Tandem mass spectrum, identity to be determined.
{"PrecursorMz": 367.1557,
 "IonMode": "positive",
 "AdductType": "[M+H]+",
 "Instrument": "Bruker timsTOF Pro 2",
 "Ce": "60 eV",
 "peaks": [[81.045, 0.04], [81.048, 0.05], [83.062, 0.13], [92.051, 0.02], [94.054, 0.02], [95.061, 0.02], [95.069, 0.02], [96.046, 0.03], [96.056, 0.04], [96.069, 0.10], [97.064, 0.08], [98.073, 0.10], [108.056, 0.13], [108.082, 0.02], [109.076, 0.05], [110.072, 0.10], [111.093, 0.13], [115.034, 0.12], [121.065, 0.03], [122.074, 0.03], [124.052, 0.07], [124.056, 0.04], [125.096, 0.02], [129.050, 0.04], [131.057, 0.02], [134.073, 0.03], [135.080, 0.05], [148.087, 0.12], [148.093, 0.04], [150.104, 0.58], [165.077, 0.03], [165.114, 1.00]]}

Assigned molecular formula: C15H22N6O3S
Structure, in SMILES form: CCn1cc(S(=O)(=O)NC2CCCN(c3ccn(C)n3)C2=O)nc1C
